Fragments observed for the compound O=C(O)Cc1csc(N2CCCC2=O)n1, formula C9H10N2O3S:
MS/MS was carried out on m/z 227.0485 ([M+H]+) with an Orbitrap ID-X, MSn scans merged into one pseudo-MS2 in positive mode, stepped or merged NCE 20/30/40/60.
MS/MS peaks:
(181.043 100) "C8H9N2OS+", (227.048 30) "C9H11N2O3S+", (153.048 19) "C7H9N2S+", (70.995 13), (120.068 9), (44.979 9), (137.071 6), (119.060 5)
